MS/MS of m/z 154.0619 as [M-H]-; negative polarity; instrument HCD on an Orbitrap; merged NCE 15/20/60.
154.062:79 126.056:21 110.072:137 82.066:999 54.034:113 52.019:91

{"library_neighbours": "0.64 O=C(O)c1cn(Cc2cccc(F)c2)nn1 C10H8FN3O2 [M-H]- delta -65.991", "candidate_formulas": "C6H9N3O2 (-1.9 ppm)", "formula": "C6H9N3O2", "precursor_ion": "C6H8N3O2-", "fragments": "110.072 C5H8N3-", "smiles": "CCn1nnc(C)c1C(=O)O"}
